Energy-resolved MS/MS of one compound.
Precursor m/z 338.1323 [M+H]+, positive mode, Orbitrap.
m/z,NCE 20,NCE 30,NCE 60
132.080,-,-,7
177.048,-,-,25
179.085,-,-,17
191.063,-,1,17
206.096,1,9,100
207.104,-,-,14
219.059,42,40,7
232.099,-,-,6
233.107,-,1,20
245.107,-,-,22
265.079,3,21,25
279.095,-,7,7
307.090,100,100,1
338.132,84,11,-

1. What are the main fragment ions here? 307.090 C18H15N2OS+, 265.079 C16H13N2S+, 233.107 C16H13N2+, 219.059 C11H11N2OS+, 191.063 C10H11N2S+, 177.048 C9H9N2S+
2. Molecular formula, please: C19H19N3OS
3. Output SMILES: CNC(=O)CSc1ncc(-c2ccccc2)n1-c1ccccc1C
